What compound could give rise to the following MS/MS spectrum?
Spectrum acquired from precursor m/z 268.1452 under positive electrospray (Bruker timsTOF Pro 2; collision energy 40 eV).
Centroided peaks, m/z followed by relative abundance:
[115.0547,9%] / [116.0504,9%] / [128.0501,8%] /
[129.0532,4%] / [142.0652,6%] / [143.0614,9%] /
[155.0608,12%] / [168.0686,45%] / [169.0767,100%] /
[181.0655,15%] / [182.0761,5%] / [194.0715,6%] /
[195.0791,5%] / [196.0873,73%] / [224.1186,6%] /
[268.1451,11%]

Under [M+H]+, neutral M equals 268.1452 - 1.0073 = 267.1379 Da.
Candidates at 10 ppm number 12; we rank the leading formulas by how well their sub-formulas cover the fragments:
C16H17N3O +2.9 ppm, 97%
C9H14FN9 +8.6 ppm, 92%
C8H21N5O3S +5.3 ppm, 90%
Best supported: C16H17N3O, mass error +2.9 ppm, RDBE 10.
Top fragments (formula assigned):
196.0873 C12H10N3+, loss of C4H8O
194.0715 C12H8N3+, loss of C4H10O
169.0767 C11H9N2+, loss of C5H9NO
168.0686 C11H8N2+, loss of C5H10NO
155.0608 C10H7N2+, loss of C6H11NO
143.0614 C9H7N2+, loss of C7H11NO
128.0501 C9H6N+, loss of C7H12N2O
Correct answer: CC1(C)CN(c2c(C#N)cnc3ccccc23)CCO1 with formula C16H17N3O
